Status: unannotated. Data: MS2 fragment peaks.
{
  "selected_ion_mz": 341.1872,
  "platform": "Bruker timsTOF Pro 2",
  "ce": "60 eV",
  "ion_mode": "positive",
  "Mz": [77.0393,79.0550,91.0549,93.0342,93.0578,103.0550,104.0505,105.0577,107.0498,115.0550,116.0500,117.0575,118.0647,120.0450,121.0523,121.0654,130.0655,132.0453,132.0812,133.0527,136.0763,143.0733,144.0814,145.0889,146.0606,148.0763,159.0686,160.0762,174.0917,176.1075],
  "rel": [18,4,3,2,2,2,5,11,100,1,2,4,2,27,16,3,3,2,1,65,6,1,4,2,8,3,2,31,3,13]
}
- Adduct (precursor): [M+H]+
- Monoisotopic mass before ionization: 340.1787
- Neutral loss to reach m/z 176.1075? C9H11NO2
- Neutral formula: C20H24N2O3
- Degree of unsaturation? 10
- Substructures: amide; phenol; methoxy; aniline nitrogen; benzene ring; pyrrolidine
- Propose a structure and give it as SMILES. COc1ccccc1N1CCC(NC(=O)CCc2ccc(O)cc2)C1
